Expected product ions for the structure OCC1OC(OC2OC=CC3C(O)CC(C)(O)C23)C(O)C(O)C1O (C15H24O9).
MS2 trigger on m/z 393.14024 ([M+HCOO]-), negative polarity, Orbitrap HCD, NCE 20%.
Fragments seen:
S 30-100%	44.99765 / 347.13370 / 393.13943
M 5-30%	149.05994 / 167.07042
W 0-5%	121.06519 / 127.03935 / 161.04465
